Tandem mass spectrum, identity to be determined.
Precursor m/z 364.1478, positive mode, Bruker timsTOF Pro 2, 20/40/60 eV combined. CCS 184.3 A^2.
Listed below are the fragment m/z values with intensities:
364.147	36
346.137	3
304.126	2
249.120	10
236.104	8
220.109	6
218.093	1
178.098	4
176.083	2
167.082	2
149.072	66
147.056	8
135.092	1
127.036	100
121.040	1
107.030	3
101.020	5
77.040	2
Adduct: [M+H]+
Neutral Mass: 363.1394
Precursor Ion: C18H20F2N3O3+
Fragments: 236.104 C11H14N3O3+, 127.036 C7H5F2+
Formula: C18H19F2N3O3
Rdbe: 10
Groups: carboxylic acid; amide; benzene ring; pyrazole; aryl fluoride
Smiles: OC(=O)CCN(Cc1ccc(F)c(F)c1)C(=O)c1n[nH]c2c1CCCC2
